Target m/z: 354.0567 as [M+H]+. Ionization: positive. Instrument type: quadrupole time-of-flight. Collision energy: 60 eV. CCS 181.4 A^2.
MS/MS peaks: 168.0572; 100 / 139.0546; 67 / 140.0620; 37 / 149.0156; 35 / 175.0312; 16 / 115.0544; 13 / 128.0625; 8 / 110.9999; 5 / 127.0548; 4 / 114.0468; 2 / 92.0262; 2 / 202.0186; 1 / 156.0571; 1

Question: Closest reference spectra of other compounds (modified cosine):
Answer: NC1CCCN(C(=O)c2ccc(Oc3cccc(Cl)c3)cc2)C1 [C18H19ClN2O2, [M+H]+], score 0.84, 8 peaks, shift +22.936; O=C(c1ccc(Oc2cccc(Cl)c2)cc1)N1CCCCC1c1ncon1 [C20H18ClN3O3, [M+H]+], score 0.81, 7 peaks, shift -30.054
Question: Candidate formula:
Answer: C16H16ClNO4S
Question: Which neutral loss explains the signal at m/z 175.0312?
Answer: C5H9NO4S
Question: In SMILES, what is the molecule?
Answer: O=S(=O)(NC1CCOC1)c1ccc(Oc2ccccc2Cl)cc1
